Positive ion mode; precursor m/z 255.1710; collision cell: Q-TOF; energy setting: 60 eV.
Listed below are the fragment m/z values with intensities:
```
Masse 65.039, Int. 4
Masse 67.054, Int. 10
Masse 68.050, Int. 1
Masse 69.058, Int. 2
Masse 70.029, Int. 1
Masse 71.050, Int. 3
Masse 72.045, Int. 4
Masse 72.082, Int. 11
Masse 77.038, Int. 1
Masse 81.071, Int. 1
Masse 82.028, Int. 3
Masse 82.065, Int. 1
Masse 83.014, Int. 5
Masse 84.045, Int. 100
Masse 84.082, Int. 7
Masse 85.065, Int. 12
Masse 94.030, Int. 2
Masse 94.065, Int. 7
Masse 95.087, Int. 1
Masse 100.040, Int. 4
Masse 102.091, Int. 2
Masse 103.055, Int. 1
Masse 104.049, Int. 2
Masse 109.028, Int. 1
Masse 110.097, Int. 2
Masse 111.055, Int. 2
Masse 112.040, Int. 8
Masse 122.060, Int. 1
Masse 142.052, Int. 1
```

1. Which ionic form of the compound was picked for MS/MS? [M+H]+
2. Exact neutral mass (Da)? 254.1630
3. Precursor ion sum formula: C13H23N2O3+
4. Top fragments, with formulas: 112.040 C5H6NO2+, 94.065 C6H8N+, 85.065 C5H9O+, 84.082 C5H10N+, 84.045 C4H6NO+, 83.014 C4H3O2+, 72.082 C4H10N+, 67.054 C5H7+
5. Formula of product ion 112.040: C5H6NO2+
6. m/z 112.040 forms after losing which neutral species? C8H17NO
7. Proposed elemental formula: C13H22N2O3
8. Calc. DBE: 4
9. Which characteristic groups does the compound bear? amide; lactam
10. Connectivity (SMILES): CC(C)N1CC(C(=O)NCC2CCCO2)CC1=O
11. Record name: 5-oxo-N-[(oxolan-2-yl)methyl]-1-(propan-2-yl)pyrrolidine-3-carboxamide
